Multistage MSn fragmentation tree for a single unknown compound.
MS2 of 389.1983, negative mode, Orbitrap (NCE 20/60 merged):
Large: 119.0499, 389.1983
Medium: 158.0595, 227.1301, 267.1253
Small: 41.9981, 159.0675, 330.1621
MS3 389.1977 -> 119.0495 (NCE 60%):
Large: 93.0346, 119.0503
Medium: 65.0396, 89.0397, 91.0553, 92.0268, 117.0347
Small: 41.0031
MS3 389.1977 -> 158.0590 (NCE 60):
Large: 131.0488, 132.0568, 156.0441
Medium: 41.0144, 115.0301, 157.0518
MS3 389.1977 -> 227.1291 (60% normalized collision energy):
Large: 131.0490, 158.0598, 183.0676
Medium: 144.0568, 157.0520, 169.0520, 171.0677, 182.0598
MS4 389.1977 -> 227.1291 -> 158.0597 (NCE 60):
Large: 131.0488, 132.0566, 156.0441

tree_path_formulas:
C23H25N4O2- -(C15H18N4O)-> C8H7O-
C23H25N4O2- -(C15H19O2)-> C8H6N4-
C23H25N4O2- -(C10H10O2)-> C13H15N4- -(C5H9)-> C8H6N4-
1. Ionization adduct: [M-H]-
2. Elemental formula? C23H26N4O2
3. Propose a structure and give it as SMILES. c1cc(OC)ccc1CCC(=O)Nc1ccc2ncnc(N3CCCCC3)c2c1
4. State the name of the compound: 3-(4-METHOXYPHENYL)-N-[4-(PIPERIDIN-1-YL)QUINAZOLIN-6-YL]PROPANAMIDE
